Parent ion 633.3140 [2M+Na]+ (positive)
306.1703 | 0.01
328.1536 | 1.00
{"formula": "C17H23NO4", "instrument": "Bruker timsTOF Pro 2", "collision_energy": "20 eV", "ccs": "247.9"}
